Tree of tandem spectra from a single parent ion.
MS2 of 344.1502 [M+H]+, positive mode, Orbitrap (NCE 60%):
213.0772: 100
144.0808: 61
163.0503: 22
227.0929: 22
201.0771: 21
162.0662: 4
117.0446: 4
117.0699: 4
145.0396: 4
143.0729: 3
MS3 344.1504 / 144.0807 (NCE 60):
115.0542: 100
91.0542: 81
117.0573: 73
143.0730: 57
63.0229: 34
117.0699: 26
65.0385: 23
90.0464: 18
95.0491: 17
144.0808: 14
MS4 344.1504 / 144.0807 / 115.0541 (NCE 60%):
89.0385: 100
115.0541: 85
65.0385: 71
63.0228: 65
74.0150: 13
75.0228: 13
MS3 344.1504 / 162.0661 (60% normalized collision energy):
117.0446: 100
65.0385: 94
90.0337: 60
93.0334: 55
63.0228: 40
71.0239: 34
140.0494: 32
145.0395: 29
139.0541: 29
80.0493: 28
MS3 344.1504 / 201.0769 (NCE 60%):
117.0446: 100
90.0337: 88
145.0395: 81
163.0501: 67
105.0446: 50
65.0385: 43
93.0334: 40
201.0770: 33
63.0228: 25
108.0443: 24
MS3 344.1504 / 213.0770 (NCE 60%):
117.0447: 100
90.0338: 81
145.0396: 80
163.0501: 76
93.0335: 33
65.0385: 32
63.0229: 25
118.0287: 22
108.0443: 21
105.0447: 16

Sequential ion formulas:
C20H18N5O+, minus C10H8N4O gives C10H10N+, minus CH3N gives C9H7+
C20H18N5O+, minus C10H9N gives C10H9N4O+
C20H18N5O+, minus C9H9N gives C11H9N4O+
FORMULA	C20H17N5O
NAME	7-(2-furyl)-2-[3-(1H-indol-3-yl)propyl][1,2,4]triazolo[1,5-a]pyrimidine
SMILES	c1coc(-c2ccnc3nc(CCCc4c[nH]c5ccccc45)nn23)c1
